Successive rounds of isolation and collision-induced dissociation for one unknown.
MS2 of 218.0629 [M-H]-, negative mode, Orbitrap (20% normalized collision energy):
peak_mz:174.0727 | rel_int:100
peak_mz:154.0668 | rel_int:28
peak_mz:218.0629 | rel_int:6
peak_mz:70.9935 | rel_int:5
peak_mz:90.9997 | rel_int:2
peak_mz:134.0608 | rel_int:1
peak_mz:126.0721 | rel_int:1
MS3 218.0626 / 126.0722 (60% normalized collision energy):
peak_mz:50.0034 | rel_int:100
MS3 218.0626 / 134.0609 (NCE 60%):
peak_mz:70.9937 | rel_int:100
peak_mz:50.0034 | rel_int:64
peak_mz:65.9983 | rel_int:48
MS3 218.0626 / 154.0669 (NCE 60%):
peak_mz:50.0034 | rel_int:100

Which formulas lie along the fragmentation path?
C9H10F2NO3-, minus C2HFO3 gives C7H9FN-
C9H10F2NO3-, minus CH2F2O2 gives C8H8NO-
C9H10F2NO3-, minus CHFO2 gives C8H9FNO-
{"formula": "C9H11F2NO3", "smiles": "CC(C)(C)c1nc(C(F)F)c(C(=O)O)o1"}
